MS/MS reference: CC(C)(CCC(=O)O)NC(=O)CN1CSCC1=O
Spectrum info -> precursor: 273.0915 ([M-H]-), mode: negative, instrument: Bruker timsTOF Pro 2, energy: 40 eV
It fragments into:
72.9746 -> 36 C2HOS- / 81.9749 -> 30 C3NS- / 82.9828 -> 10 / 90.0010 -> 41 C2H4NOS- / 96.0446 -> 4 C5H6NO- / 98.0109 -> 3 C3H2N2O2- / 102.0009 -> 12 C3H4NOS- / 109.0161 -> 3 C5H3NO2- / 112.0762 -> 18 C6H10NO- / 116.0173 -> 3 C4H6NOS- / 130.0870 -> 100 C6H12NO2- / 155.1186 -> 7 C8H15N2O- / 159.0215 -> 4 / 160.0797 -> 14 / 168.0903 -> 4 C8H12N2O2- / 199.1076 -> 7 C9H15N2O3-
CCS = 160.7
